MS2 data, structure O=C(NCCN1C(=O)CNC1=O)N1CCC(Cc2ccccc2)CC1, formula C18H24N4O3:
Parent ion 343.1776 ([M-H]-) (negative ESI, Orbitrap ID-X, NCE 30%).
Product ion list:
168.0407|100.0% [C6H6N3O3-] 41.9981|75.4% [CNO-] 99.0194|44.0% [C3H3N2O2-] 343.1767|17.7% [C18H23N4O3-]
